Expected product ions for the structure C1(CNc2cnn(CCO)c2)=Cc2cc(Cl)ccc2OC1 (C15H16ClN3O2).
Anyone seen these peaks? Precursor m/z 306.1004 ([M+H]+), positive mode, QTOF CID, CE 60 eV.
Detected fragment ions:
30-100%: 115.0547, 116.0622, 144.0573. 5-30%: 96.0560, 179.0264. 0-5%: 89.0391, 125.0157, 149.0155, 178.0180.
